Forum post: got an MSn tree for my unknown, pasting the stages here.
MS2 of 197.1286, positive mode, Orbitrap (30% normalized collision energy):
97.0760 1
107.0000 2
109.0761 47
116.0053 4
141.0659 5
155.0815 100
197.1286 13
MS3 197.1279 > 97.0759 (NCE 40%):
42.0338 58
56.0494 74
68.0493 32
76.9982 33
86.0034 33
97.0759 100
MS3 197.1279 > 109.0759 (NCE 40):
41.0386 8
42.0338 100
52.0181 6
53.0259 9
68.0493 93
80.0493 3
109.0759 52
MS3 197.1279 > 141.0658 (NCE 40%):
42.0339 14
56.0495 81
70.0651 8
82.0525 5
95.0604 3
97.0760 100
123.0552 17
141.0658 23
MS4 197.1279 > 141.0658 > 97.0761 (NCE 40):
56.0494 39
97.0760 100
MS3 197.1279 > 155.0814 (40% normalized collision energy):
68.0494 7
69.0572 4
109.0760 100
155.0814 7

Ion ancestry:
C10H17N2O2+ -(C5H8O2)-> C5H9N2+
C10H17N2O2+ -(C4H8O2)-> C6H9N2+
C10H17N2O2+ -(C4H8)-> C6H9N2O2+ -(CO2)-> C5H9N2+
C10H17N2O2+ -(C3H6)-> C7H11N2O2+
Which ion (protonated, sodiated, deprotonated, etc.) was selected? [M+H]+. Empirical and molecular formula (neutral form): C10H16N2O2. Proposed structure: Cc1nn(C(C)C)c(C)c1CC(=O)O.
